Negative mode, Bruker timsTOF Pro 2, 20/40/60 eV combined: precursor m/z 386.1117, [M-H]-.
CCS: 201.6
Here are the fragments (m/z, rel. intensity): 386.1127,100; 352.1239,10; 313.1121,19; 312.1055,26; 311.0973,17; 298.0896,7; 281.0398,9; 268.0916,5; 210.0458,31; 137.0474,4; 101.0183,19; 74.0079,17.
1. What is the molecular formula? C18H21N5OS2
2. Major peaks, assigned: 281.0398 C10H11N5OS2-, 268.0916 C15H14N3S-, 101.0183 C3H5N2S-
3. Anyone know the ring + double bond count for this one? 11
4. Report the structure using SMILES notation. Cc1cccc(Cc2sc(NC(=O)N(C)Cc3nnc(C)s3)nc2C)c1
